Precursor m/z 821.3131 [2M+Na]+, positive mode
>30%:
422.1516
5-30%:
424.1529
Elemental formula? C21H25N3O3S
MS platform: Bruker timsTOF Pro 2
Collision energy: 60 eV
Collision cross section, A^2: 276.7
